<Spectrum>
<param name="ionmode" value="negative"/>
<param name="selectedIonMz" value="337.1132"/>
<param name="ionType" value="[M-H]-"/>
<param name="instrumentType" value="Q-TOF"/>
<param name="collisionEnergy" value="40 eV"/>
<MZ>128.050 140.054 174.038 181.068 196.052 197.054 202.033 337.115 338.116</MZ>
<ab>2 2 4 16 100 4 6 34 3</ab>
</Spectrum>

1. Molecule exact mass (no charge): 338.1201
2. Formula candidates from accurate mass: C18H18N4OS (+1.0 ppm), C10H22F4N4S2 (-5.1 ppm), C12H23ClN4O3S (+7.5 ppm), C7H15F5N8O2 (-9.9 ppm); 71 CHNOPSFCl formulas within 10 ppm
3. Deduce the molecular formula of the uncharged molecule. C18H18N4OS
4. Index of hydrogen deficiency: 12
5. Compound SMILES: O=C(Nc1nc(C2CCNCC2)cs1)c1ccc2cccnc2c1
